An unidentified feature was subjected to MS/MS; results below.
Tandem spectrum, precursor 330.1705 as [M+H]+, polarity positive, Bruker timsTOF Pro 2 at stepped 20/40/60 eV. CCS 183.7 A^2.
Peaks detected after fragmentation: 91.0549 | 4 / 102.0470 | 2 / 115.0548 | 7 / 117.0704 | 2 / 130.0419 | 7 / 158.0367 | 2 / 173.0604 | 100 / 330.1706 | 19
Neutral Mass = 329.1627
Precursor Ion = C19H24NO4+
Fragments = 173.0604 C11H9O2+; 130.0419 C9H6O+; 115.0548 C9H7+; 91.0549 C7H7+
Diagnostic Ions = 91.0549 = benzyl/tropylium
Formula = C19H23NO4
Rdbe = 9
Groups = ester; amide; methoxy; benzene ring; piperidine; furan
Smiles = CCc1ccc2occ(C(=O)N3CCC(CC(=O)OC)CC3)c2c1
